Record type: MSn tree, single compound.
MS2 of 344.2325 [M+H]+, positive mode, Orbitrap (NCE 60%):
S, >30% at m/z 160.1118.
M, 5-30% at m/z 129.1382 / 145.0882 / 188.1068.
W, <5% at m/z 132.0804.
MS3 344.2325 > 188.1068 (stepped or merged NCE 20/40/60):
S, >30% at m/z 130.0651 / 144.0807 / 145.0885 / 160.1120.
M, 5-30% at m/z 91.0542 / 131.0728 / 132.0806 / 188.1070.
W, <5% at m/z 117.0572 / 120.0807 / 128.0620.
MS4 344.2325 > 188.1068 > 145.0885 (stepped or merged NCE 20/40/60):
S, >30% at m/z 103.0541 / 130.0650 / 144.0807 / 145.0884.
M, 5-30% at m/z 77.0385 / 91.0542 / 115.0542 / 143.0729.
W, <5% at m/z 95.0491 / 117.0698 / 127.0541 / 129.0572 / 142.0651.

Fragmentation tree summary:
C20H30N3O2+ -(C8H16N2O)-> C12H14NO+ -(C2H3O)-> C10H11N+
{"formula": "C20H29N3O2", "class": "Organic acids and derivatives > Carboxylic acids and derivatives > Amino acids, peptides, and analogues", "smiles": "CCCN1CCN(C(=O)CN2C(=O)C(C)(C)c3cc(C)ccc32)CC1", "name": "3,3,5-TRIMETHYL-1-[2-OXO-2-(4-PROPYLPIPERAZIN-1-YL)ETHYL]-2,3-DIHYDRO-1H-INDOL-2-ONE"}
